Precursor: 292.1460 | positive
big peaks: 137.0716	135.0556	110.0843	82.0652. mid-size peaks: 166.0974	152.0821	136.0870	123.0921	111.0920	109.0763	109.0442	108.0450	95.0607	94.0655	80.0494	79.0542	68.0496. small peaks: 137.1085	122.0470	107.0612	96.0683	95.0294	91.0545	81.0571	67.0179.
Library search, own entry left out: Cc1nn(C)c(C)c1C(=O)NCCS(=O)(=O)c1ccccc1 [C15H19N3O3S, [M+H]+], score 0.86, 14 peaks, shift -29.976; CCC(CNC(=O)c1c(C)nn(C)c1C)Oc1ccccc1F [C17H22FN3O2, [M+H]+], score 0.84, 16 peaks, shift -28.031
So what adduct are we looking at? [M+H]+
How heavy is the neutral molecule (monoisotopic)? 291.1383
From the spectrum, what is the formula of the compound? C15H18FN3O2
Diagnostic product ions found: 109.0442 = fluorobenzyl
Predicted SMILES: Cc1nn(C)c(C)c1C(=O)NCCOc1cccc(F)c1
Instrument: Bruker timsTOF Pro 2
Which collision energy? 60 eV
Collision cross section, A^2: 169.8
